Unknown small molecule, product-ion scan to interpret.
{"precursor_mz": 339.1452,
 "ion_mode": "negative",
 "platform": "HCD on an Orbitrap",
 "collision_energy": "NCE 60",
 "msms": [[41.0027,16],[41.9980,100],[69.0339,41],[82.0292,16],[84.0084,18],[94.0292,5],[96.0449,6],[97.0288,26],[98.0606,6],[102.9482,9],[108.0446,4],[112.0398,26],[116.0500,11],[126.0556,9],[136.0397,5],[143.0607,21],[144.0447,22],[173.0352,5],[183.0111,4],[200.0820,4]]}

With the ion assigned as [M-H]-, the free molecule has mass 339.1452 + 1.0073 = 340.1525.
With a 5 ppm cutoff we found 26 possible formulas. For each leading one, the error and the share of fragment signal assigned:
C12H21N8O2P -0.1 ppm, 96%
C14H24F3N2O2P -0.8 ppm, 79%
C11H17FN10O2 +1.4 ppm, 96%
C18H20N4O3 -3.1 ppm, 96%
C9H22FN8O3P -3.5 ppm, 81%
Fragment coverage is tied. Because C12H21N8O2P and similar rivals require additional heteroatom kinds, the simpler C18H20N4O3 is chosen (-3.1 ppm; RDBE 11).
Assigned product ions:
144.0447 C9H6NO-, loss of C9H13N3O2
143.0607 C9H7N2-, loss of C9H12N2O3
126.0556 C6H8NO2-, loss of C12H11N3O
116.0500 C8H6N-, loss of C10H13N3O3
98.0606 C5H8NO-, loss of C13H11N3O2
84.0084 C3H2NO2-, loss of C15H17N3O
82.0292 C4H4NO-, loss of C14H15N3O2
41.9980 CNO-, loss of C17H19N3O2; cyanate
41.0027 C2HO-, loss of C16H18N4O2
Likely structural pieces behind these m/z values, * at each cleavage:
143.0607 *c1ccc(-n2cccn2)cc1
98.0606 *c1c(C)noc1C
84.0084 *C(=O)NCC(*)O
Output: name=2-(3,5-dimethyl-1,2-oxazol-4-yl)-N-{2-hydroxy-2-[4-(1H-pyrazol-1-yl)phenyl]ethyl}acetamide; formula=C18H20N4O3; smiles=Cc1noc(C)c1CC(=O)NCC(O)c1ccc(-n2cccn2)cc1
